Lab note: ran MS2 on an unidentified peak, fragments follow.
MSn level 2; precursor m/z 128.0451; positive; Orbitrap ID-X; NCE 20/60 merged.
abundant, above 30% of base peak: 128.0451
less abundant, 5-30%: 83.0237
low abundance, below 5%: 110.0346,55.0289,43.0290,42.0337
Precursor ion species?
[M+H]+
Proposed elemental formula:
C4H5N3O2
Give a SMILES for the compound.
Cn1cnc(C(=O)O)n1
Name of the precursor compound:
1-Methyl-1H-1,2,4-triazole-3-carboxylic acid
